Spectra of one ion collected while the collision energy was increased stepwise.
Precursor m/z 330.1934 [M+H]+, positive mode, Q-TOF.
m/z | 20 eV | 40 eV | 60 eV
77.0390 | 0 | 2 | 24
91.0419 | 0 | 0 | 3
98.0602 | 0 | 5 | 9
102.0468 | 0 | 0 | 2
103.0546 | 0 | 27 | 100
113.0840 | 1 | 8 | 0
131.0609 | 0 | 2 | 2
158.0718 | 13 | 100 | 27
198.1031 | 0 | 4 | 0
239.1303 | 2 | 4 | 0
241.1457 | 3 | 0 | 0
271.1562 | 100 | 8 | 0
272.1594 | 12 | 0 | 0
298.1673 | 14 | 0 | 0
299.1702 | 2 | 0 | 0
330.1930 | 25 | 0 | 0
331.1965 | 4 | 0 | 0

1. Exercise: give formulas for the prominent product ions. 298.1673 C16H20N5O+, 271.1562 C15H19N4O+, 158.0718 C9H8N3+, 77.0390 C6H5+
2. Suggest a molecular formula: C17H23N5O2
3. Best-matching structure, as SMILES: CNC(=O)C1(COC)CCCN1Cc1cnn(-c2ccccc2)n1
